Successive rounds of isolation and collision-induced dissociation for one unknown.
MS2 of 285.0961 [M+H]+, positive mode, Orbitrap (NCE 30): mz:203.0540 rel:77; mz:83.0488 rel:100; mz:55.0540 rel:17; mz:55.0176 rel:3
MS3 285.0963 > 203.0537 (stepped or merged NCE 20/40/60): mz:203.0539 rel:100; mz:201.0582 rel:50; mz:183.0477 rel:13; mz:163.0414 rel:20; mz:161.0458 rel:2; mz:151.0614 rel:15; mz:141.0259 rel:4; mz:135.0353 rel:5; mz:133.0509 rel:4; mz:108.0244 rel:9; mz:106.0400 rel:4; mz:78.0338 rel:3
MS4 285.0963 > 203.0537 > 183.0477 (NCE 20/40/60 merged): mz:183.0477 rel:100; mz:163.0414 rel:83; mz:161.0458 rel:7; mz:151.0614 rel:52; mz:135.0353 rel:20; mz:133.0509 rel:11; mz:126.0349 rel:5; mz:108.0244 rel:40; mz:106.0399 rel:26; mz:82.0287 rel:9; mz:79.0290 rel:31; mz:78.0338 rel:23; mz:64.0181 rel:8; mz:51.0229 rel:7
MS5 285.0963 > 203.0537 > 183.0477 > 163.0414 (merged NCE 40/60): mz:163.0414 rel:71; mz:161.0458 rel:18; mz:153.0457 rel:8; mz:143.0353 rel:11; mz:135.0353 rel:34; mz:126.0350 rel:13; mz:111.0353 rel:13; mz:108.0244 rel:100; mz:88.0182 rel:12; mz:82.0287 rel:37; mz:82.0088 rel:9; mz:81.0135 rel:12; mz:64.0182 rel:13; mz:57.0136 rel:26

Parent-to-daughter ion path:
C12H12F3N4O+ -(C5H6O)-> C7H6F3N4+ -(FH)-> C7H5F2N4+ -(FH)-> C7H4FN4+
Question: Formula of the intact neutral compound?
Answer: C12H11F3N4O
Question: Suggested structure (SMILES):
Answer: CC1CC1C(=O)Nc1n[nH]c2nc(C(F)(F)F)ccc12
